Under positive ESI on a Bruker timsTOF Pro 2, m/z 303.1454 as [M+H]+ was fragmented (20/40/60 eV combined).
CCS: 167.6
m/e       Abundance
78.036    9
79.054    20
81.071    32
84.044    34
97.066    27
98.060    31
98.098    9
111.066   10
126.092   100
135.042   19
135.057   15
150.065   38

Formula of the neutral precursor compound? C15H18N4O3
Ion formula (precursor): C15H19N4O3+
Which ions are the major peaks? 150.065 C7H8N3O+; 126.092 C7H12NO+; 97.066 C6H9O+; 84.044 C4H6NO+; 81.071 C6H9+
Lost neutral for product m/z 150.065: C8H11NO2
Elucidated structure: COc1ncccc1-c1noc(C2(C(C)C)CNC(=O)C2)n1
